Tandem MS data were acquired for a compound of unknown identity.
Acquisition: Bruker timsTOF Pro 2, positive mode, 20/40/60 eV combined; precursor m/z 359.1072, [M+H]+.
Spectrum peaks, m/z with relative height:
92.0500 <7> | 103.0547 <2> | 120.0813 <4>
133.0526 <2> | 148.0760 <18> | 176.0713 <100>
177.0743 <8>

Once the [M+H]+ adduct is accounted for, M = 359.1072 - 1.0073 = 358.0999 Da.
Of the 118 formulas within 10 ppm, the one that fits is C18H18N2O4S (+3.3 ppm, RDBE 11).
Here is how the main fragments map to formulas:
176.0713 C10H10NO2+, loss of C8H9NO2S
148.0760 C9H10NO+, loss of C9H9NO3S
120.0813 C8H10N+, loss of C10H9NO4S
92.0500 C6H6N+, loss of C12H13NO4S
Which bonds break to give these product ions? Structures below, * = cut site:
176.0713 *C(=O)c1cccc(NC(=O)CC)c1
148.0760 *c1cccc(NC(=O)CC)c1
92.0500 *Nc1cccc(*)c1
Name: N-(1,1-dioxo-2,3-dihydro-1lambda6-benzothiophen-3-yl)-3-propanamidobenzamide; Formula: C18H18N2O4S; SMILES: CCC(=O)Nc1cccc(C(=O)NC2CS(=O)(=O)c3ccccc32)c1
